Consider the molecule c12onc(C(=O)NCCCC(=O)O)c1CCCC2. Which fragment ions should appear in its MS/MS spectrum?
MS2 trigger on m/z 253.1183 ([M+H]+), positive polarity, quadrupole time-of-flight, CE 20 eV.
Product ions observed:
69.033:22 <C4H5O+>; 84.045:29 <C4H6NO+>; 86.060:29 <C4H8NO+>; 112.040:679 <C5H6NO2+>; 150.056:999 <C8H8NO2+>; 168.067:46; 235.109:720 <C12H15N2O3+>
